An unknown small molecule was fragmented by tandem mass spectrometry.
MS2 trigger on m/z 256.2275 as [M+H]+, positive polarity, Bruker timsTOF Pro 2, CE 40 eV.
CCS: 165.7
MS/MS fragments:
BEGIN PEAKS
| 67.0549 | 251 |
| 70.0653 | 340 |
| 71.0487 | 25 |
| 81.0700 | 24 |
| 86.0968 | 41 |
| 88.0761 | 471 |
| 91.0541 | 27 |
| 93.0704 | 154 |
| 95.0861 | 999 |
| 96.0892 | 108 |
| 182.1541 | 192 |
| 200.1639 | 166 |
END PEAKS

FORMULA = C15H29NO2
SMILES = C1CC(CO)CCC1NC1CC(C)(C)OC1(C)C
